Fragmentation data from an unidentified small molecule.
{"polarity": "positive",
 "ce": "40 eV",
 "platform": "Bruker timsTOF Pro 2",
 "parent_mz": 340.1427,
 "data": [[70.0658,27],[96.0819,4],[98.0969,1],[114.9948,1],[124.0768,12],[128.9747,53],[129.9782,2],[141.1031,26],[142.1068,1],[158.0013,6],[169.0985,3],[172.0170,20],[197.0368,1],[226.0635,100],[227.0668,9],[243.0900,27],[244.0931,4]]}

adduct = [M+H]+
formula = C16H22ClN3O3
smiles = O=C(NCC1CCCN(C(=O)c2ccc(Cl)o2)C1)C1CCCN1
name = N-{[1-(5-chlorofuran-2-carbonyl)piperidin-3-yl]methyl}pyrrolidine-2-carboxamide
